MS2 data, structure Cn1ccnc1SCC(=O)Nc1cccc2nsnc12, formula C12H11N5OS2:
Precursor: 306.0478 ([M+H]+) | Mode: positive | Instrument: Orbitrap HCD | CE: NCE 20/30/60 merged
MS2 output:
**S, over 30%** 127.0320,155.0271,306.0479
**M, 5 to 30%** 82.0521,83.0600,95.0600,113.0164,192.0225
**W, up to 5%** 71.9899,114.0242,149.0165,164.0274
